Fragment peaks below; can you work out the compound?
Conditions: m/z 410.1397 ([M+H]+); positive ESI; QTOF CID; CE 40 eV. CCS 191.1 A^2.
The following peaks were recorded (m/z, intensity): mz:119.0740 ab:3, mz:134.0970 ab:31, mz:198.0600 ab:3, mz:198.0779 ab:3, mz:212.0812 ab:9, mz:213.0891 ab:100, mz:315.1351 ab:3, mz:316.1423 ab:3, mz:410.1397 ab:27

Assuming [M+H]+, what neutral mass results? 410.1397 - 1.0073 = 409.1324 Da.
Mass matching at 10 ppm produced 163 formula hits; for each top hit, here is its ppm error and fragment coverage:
C16H28NO7PS 0.0 ppm, 100%
C21H22F3NO2S +0.2 ppm, 100%
C17H28ClNO6S -0.4 ppm, 100%
C19H19N7O2S +0.8 ppm, 100%
C14H22F3N7S2 -1.5 ppm, 100%
No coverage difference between C19H19N7O2S and C14H22F3N7S2 was observed; formula = C19H19N7O2S (+0.8 ppm, RDBE 14).
Product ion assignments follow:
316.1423 C18H16N6+, loss of CH4NO2S
213.0891 C10H9N6+, loss of C9H11NO2S
198.0779 C10H8N5+, loss of C9H12N2O2S
198.0600 C9H12NO2S+, loss of C10H8N6
On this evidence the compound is N-methyl-4-(1-{[3-(pyridin-2-yl)-[1,2,4]triazolo[4,3-b]pyridazin-6-yl]amino}ethyl)benzene-1-sulfonamide (C19H19N7O2S), SMILES CNS(=O)(=O)c1ccc(C(C)Nc2ccc3nnc(-c4ccccn4)n3n2)cc1.
